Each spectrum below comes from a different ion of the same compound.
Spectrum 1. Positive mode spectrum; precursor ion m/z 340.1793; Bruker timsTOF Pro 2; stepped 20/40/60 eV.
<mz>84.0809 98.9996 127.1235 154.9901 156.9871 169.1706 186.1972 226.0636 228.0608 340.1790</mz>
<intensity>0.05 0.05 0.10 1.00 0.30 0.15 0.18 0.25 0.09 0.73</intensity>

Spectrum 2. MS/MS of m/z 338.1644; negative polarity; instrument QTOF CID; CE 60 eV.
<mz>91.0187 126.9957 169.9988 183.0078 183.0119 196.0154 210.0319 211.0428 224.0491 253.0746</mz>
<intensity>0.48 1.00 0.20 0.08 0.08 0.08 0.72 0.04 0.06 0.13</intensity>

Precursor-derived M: 339.1720 from 340.1793 as [M+H]+, 339.1717 from 338.1644 as [M-H]-.
Formula	C17H26ClN3O2
Fragments	from the [M-H]- precursor, 253.0746 C12H14ClN2O2-; 224.0491 C11H11ClNO2-; 210.0319 C10H9ClNO2-; 126.9957 C6H4ClO-; 91.0187 C6H3O-
Smiles	CCN1CCN(CC(C)CNC(=O)c2ccc(Cl)cc2O)CC1
